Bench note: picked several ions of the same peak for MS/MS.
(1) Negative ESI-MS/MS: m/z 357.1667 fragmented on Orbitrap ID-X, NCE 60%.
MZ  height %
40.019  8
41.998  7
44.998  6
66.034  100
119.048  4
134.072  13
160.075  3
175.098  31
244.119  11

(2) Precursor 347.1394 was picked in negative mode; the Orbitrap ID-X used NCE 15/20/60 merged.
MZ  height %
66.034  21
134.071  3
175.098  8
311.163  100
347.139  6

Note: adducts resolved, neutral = 312.1685 from 357.1667 as [M+HCOO]-; 312.1700 from 347.1394 as [M+Cl]-.
What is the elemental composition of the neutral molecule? C16H20N6O. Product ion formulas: from the [M+Cl]- precursor, 311.163 C16H19N6O-; 66.034 C4H4N-. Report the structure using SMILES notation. Cc1nn(C)c(C)c1-c1cc(C(=O)NCCn2cccc2)[nH]n1.
